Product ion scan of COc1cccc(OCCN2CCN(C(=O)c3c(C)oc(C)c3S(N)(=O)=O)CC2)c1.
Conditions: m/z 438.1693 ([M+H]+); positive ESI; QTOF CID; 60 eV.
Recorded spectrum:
m/z | rel. int. % | label
----- | ----- | -----
110.0610 | 48.7 | C6H8NO+
113.1081 | 21.7 | C6H13N2+
137.0242 | 19.9 | 
138.0319 | 30.4 | 
139.0396 | 54.4 | 
165.9967 | 9.1 | C7H4NO2S+
184.0070 | 9.3 | C7H6NO3S+
202.0174 | 100.0 | C7H8NO4S+
